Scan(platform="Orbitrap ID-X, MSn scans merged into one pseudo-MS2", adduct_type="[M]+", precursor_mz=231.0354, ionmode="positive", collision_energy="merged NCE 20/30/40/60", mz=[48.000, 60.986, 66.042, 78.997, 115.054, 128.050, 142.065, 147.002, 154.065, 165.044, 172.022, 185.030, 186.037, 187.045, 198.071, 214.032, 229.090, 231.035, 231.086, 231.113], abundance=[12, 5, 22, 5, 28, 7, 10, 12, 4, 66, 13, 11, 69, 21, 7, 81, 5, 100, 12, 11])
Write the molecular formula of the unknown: C12H9NO2S. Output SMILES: c12ccccc1n(C)c1sc(C(=O)O)cc21. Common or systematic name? 8-methyl-8H-thieno[2,3-b]indole-2-carboxylic acid.
